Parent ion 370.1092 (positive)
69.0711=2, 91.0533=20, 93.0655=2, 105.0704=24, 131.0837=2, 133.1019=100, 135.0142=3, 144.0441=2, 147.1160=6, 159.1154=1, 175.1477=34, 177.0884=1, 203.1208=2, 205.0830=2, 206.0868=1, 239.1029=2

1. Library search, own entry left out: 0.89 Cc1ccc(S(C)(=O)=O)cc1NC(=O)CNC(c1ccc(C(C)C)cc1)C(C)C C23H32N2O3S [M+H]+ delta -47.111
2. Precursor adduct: [M+Na]+
3. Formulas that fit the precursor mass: C18H21NO4S (+2.4 ppm), C13H21F4NO3S (+6.2 ppm), C10H20ClF2N5O4 (+8.0 ppm), C11H13F4N9 (-8.7 ppm); 73 CHNOPSFCl formulas within 10 ppm
4. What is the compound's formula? C18H21NO4S
5. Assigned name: N-[1-(4-ethylphenyl)ethyl]-2,3-dihydro-1,4-benzodioxine-6-sulfonamide
6. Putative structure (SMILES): CCc1ccc(C(C)NS(=O)(=O)c2ccc3c(c2)OCCO3)cc1
7. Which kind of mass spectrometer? Bruker timsTOF Pro 2
8. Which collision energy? 40 eV
9. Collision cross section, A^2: 188.9
